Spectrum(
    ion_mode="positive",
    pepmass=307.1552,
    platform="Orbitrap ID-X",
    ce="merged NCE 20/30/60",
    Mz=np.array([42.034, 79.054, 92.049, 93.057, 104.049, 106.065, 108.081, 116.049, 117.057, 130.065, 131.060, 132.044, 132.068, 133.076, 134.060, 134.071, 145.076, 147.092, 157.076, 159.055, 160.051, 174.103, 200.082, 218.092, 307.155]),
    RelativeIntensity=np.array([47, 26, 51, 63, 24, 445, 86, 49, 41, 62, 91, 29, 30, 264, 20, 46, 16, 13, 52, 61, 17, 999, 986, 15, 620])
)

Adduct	[M+H]+
Candidate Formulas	C18H18N4O (-0.4 ppm), C10H20ClFN8 (-1.4 ppm), C13H18F4N4 (+3.8 ppm), C15H19FN4O2 (-4.2 ppm), C15H24F2O2S (+4.6 ppm); 14 CHNOPSFCl formulas within 5 ppm
Formula	C18H18N4O
Fragments	200.082 C11H10N3O+, 174.103 C10H12N3+, 133.076 C8H9N2+, 131.060 C8H7N2+, 106.065 C7H8N+
Groups	urea, benzene ring, pyrazole
Smiles	Cc1ccc(NC(=O)Nc2cc(C)nn2-c2ccccc2)cc1
Name	N-(4-methylphenyl)-N'-(3-methyl-1-phenyl-1H-pyrazol-5-yl)urea
